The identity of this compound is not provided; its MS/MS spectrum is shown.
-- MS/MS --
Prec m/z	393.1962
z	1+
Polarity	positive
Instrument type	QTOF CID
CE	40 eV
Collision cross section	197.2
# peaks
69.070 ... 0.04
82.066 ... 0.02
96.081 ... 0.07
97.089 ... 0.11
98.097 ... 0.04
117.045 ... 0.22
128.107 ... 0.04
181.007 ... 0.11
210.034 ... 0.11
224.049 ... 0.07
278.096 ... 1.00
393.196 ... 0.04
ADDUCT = [M+H]+
NEUTRAL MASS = 392.1882
PRECURSOR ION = C19H29N4O3S+
FRAGMENTS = 278.096 C13H16N3O2S+, 117.045 C7H5N2+, 97.089 C6H11N+
FORMULA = C19H28N4O3S
RDBE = 8
GROUPS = tertiary amine; nitrile; sulfonamide; pyridine; piperidine; morpholine
SMILES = N1(CC2CCN(S(=O)(=O)c3cnc(C)c(C#N)c3)CC2)CC(C)OC(C)C1
NAME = 5-({4-[(2,6-dimethylmorpholin-4-yl)methyl]piperidin-1-yl}sulfonyl)-2-methylpyridine-3-carbonitrile
